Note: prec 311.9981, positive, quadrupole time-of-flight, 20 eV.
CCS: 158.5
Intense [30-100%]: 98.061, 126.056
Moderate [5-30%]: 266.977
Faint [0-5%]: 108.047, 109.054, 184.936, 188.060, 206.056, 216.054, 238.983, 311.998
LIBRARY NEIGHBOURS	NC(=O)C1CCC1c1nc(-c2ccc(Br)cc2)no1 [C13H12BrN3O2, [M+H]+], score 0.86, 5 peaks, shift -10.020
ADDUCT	[M+H]+
FORMULA	C11H10BrN3O3
PRECURSOR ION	C11H11BrN3O3+
FRAGMENTS	266.977 C10H8BrN2O2+, 238.983 C9H8BrN2O+, 216.054 C11H8N2O3+, 108.047 C6H6NO+, 98.061 C5H8NO+
RDBE	8
GROUPS	amide, furan, aryl bromide
SMILES	NC(=O)C1(c2nc(-c3ccc(Br)o3)no2)CCC1
